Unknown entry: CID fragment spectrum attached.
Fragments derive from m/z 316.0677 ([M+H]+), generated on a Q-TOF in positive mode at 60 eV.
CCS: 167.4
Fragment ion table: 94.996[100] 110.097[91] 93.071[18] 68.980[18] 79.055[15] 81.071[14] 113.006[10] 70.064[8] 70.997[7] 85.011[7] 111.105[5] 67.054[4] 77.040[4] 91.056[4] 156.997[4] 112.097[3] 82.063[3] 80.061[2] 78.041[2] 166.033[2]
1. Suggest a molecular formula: C13H17NO4S2
2. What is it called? 3-methyl-5-{octahydrocyclopenta[c]pyrrole-2-sulfonyl}thiophene-2-carboxylic acid
3. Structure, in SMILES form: Cc1cc(S(=O)(=O)N2CC3CCCC3C2)sc1C(=O)O
